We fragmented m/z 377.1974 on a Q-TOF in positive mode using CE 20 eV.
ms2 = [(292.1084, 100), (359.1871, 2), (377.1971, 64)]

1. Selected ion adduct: [M+H]+
2. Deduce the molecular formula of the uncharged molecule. C22H24N4O2
3. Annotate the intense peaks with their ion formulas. 292.1084 C17H14N3O2+
4. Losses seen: C5H11N (piperidine) to 292.1084
5. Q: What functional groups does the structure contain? amide; aniline nitrogen; benzene ring; pyridine; piperidine; pyrimidine
6. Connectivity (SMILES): Cc1cccn2c(=O)cc(CNc3ccccc3C(=O)N3CCCCC3)nc12
